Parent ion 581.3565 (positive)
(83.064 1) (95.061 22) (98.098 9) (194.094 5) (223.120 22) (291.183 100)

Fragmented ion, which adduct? [2M+H]+. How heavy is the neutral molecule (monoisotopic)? 290.1743. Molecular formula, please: C15H22N4O2. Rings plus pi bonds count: 7. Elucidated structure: Cn1nccc1CNC(=O)C1CC(=O)N(C2CCCC2)C1. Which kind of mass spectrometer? Bruker timsTOF Pro 2. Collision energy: 20/40/60 eV combined. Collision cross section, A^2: 232.1.
